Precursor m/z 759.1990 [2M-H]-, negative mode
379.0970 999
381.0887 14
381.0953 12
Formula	C17H20N2O6S
Precursor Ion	C34H39N4O12S2-
Fragments	379.0970 C17H19N2O6S-
Instrument	Bruker timsTOF Pro 2
Collision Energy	20 eV
Ccs	250.8
